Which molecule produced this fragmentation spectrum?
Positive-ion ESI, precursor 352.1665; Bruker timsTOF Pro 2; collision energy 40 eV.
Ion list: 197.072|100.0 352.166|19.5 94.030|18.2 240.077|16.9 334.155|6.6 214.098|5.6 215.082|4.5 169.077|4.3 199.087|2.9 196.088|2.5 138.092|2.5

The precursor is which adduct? [M+H]+. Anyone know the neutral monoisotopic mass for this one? 351.1583. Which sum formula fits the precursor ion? C20H22N3O3+. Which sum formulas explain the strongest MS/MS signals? 334.155 C20H20N3O2+, 240.077 C13H10N3O2+, 214.098 C12H12N3O+, 197.072 C12H9N2O+, 169.077 C11H9N2+. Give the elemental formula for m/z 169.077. C11H9N2+. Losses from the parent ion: H2O (water) to 334.155. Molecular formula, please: C20H21N3O3. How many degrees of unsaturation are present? 12. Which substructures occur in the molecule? carboxylic acid; amide; benzene ring; pyrimidine. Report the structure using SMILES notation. Cc1nc(-c2ccccc2)ncc1C(=O)NC1C2CCC(C2)C1C(=O)O.
